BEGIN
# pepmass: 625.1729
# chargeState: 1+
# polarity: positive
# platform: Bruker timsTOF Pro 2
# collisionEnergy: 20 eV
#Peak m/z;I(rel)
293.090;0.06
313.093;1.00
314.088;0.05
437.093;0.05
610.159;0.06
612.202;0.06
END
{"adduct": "[2M+H]+", "formula": "C13H11F3N4O2"}
